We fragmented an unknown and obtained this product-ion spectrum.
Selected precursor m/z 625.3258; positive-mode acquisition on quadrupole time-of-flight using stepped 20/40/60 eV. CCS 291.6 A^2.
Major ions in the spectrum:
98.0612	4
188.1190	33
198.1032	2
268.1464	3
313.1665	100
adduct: [2M+H]+
formula: C17H20N4O2
smiles: N1C(=O)CCCC1C(=O)Nc1cc(C)n(-c2ccc(C)cc2)n1
